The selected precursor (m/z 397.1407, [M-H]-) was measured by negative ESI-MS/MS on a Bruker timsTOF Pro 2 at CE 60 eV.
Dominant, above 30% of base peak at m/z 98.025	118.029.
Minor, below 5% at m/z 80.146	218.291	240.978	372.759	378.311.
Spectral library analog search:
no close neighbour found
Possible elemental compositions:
C21H22N2O6 (+0.5 ppm), C10H25ClF2N6O6 (-3.1 ppm), C20H23N4O3P (-7.0 ppm), C18H23F5O4 (-9.2 ppm), C26H22O4 (-9.6 ppm); 143 CHNOPSFCl formulas within 10 ppm
Proposed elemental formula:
C21H22N2O6
Interpret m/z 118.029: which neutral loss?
C14H17NO5
Which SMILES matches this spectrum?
COc1ccc(CNC(=O)C2CC(=O)N(c3ccccc3OC)C2)cc1C(=O)O
